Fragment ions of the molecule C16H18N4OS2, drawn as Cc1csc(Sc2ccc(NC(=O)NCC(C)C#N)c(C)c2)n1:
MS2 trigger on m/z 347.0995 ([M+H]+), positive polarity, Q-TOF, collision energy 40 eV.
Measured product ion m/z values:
# Peak m/z|Relative|ion
86.006|418|C3H4NS+
106.066|235|C7H8N+
107.074|999|C7H9N+
129.979|879|C4H4NS2+
237.051|50|C11H13N2S2+
263.031|836|C12H11N2OS2+
265.029|102|
Ion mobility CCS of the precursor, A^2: 176.8
